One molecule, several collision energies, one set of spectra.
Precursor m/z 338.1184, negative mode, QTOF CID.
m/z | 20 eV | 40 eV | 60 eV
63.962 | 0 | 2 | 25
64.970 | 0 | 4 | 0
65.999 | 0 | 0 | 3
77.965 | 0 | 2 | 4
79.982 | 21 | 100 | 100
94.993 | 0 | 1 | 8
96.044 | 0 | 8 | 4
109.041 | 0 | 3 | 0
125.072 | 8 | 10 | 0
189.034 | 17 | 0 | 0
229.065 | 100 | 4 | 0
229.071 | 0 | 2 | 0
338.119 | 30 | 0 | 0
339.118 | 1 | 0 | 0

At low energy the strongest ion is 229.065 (C9H13N2O3S-), but at high energy 79.982 (H2NO2S-) outgrows it.
adduct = [M-H]-
fragments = 229.065 C9H13N2O3S-; 189.034 C6H9N2O3S-; 125.072 C6H9N2O-; 79.982 H2NO2S-; 63.962 O2S-
formula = C15H21N3O4S
smiles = Cc1ccc(C2CCCN2S(=O)(=O)NCc2c(C)noc2C)o1
